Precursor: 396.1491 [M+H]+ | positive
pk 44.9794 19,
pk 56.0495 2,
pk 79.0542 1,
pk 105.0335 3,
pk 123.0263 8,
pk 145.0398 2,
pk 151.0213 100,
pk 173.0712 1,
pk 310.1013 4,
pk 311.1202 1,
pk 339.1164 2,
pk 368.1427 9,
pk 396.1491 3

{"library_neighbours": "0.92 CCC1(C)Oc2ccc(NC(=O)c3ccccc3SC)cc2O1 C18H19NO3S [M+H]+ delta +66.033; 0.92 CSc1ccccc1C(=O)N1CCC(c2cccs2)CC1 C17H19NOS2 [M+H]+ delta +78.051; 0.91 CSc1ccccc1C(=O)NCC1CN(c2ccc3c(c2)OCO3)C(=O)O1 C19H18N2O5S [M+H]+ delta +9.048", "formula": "C20H21N5O2S", "smiles": "N1(c2ccc3nnn(C)c(=O)c3c2)CCN(C(=O)c2ccccc2SC)CC1", "instrument": "Orbitrap ID-X", "collision_energy": "merged NCE 20/30/60"}
